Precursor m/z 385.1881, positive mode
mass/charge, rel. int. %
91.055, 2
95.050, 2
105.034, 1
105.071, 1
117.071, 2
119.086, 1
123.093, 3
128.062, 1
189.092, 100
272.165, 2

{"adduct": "[M+H]+", "formula": "C20H24N4O4", "precursor_ion": "C20H25N4O4+", "diagnostic_ions": "91.055 = benzyl/tropylium", "groups": "carboxylic acid; amide; benzene ring; piperidine", "smiles": "O=C(O)c1cn(C2CCCN(C(=O)c3ccc(C4CCOCC4)cc3)C2)nn1", "instrument": "Bruker timsTOF Pro 2", "collision_energy": "40 eV", "ccs": "202.1"}
